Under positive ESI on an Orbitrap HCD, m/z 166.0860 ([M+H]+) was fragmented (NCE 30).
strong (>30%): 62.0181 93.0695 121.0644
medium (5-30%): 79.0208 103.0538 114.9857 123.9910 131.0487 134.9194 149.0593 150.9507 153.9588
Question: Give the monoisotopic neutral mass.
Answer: 165.0790
Question: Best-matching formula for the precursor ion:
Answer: C9H12NO2+
Question: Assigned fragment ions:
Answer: 149.0593 C9H9O2+; 131.0487 C9H7O+; 121.0644 C8H9O+; 103.0538 C8H7+; 93.0695 C7H9+
Question: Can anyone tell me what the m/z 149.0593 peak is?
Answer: C9H9O2+
Question: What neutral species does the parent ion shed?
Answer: H3N (ammonia) to 149.0593
Question: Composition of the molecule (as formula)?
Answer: C9H11NO2
Question: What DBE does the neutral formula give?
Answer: 5
Question: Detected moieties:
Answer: carboxylic acid, primary amine, benzene ring
Question: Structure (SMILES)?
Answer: c1cccc(CN)c1CC(=O)O
